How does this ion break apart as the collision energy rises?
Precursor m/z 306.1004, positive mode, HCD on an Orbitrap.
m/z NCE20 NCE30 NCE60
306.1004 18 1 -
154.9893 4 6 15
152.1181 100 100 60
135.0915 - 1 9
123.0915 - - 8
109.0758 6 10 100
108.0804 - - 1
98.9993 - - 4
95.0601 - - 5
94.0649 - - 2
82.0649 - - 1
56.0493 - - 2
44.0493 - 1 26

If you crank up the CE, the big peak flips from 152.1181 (C8H14N3+) to 109.0758 (C6H9N2+).
ADDUCT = [M+H]+
FRAGMENTS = 154.9893 C7H4ClO2+, 152.1181 C8H14N3+, 109.0758 C6H9N2+, 44.0493 C2H6N+
FORMULA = C15H16ClN3O2
SMILES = Clc1ccc(C(=O)N2CCCc3c(cnn3C)C2)c(O)c1
